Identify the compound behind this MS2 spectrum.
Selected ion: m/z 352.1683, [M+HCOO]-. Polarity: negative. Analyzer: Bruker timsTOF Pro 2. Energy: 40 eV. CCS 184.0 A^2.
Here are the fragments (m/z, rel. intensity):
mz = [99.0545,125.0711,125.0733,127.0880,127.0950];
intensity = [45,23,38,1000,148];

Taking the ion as [M+HCOO]-, the neutral mass is 352.1683 - 44.9982 = 307.1701 Da.
Accurate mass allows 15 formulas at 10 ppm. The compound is C16H22FN3O2 (+1.6 ppm, 7 rings plus double bonds).
Candidate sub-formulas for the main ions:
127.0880 C6H11N2O-, loss of C11H12FNO3
99.0545 C4H7N2O-, loss of C13H16FNO3
Fragmentation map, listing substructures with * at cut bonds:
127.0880 *N1CCCC1C(=O)NC
Confirmed: CNC(=O)C1CCCN1C(=O)NCCCc1cccc(F)c1 (C16H22FN3O2).
Stereochemistry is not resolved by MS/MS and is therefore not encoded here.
